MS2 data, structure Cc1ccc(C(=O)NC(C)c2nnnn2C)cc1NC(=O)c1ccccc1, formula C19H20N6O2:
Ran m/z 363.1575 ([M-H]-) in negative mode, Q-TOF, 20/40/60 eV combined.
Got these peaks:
```text
363.1577=100.0 <C19H19N6O2->
279.1146=53.9 <C17H15N2O2->
201.0673=18.7 <C11H9N2O2->
261.1035=14.7 <C17H13N2O->
192.0821=11.7 <C14H10N->
132.0459=7.5 <C8H6NO->
191.0738=6.4 <C14H9N->
209.0845=5.9
```
